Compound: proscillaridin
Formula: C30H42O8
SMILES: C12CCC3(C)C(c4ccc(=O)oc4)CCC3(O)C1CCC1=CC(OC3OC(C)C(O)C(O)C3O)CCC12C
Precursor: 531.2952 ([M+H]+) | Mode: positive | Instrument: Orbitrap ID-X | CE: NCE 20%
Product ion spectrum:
strong (>30%): 531.2954
medium (5-30%): 349.2164 367.2254 119.0851
